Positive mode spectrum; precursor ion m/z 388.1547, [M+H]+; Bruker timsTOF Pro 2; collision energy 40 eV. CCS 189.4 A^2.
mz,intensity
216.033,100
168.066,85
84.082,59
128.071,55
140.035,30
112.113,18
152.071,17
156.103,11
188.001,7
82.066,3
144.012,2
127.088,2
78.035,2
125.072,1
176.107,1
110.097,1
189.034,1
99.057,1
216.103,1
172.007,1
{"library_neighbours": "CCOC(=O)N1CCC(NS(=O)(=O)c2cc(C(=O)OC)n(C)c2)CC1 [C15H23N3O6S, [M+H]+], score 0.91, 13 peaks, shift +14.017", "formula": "C16H25N3O6S", "fragments": "216.033 C8H10NO4S+, 188.001 C6H6NO4S+, 156.103 C8H14NO2+, 152.071 C8H10NO2+, 128.071 C6H10NO2+, 112.113 C7H14N+, 84.082 C5H10N+, 82.066 C5H8N+", "smiles": "O(CC)C(=O)N1CCC(NS(=O)(=O)c2cc(C(=O)OCC)n(C)c2)CC1"}
